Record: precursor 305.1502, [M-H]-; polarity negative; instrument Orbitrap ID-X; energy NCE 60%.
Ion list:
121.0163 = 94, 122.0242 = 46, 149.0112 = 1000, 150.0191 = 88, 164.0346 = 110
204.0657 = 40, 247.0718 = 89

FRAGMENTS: 247.0718 C12H11N2O4-, 164.0346 C8H6NO3-, 122.0242 C6H4NO2-
FORMULA: C16H22N2O4
SMILES: c1(OC)cc(NC(=O)C2CCCC(=O)N2)ccc1OC(C)C
